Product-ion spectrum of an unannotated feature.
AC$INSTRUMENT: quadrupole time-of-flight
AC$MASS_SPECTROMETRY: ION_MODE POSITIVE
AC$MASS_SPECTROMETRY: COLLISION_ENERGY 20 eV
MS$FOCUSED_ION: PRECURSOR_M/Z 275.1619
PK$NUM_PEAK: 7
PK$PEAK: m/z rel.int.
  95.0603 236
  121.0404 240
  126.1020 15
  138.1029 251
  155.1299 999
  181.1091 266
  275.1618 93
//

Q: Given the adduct [M+H]+, what is the neutral mass? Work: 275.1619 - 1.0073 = 274.1546 Da.
Formula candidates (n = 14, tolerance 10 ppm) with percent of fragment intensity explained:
C13H18N6O +1.5 ppm, 100%
C10H19FN6O2 -2.7 ppm, 100%
C11H23N4O2P -4.5 ppm, 88%
C12H23ClN4O -5.2 ppm, 75%
C12H22N2O5 +6.4 ppm, 88%
Equal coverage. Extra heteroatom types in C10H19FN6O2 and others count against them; C13H18N6O stands (+1.5 ppm, RDBE 8).
MS2 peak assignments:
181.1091 C8H13N4O+, loss of C5H6N2
155.1299 C7H15N4+, loss of C6H4N2O
138.1029 C7H12N3+, loss of C6H7N3O
121.0404 C6H5N2O+, loss of C7H14N4
95.0603 C5H7N2+, loss of C8H12N4O
ID: CC(C)c1nnc(CNC(=O)Nc2ccncc2)n1C  FORMULA: C13H18N6O
